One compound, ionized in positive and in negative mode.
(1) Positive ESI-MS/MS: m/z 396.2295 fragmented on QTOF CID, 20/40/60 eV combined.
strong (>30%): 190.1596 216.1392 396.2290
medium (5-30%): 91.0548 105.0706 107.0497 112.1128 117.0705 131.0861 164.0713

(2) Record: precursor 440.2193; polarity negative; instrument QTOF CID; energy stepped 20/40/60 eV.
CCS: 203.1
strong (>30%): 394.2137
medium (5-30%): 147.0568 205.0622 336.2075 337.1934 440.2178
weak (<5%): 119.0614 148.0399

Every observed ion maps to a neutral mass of 395.2222 from 396.2295 as [M+H]+, 395.2211 from 440.2193 as [M+HCOO]-.
What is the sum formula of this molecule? C23H29N3O3
Annotate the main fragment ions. from the [M+HCOO]- precursor, 394.2137 C23H28N3O3-; 337.1934 C21H25N2O2-; 336.2075 C21H26N3O-; 205.0622 C10H9N2O3-; 147.0568 C8H7N2O-
Structure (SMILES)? CC1(c2ccccc2)CCCN(C(=O)NCc2cccc(OCC(N)=O)c2)CC1
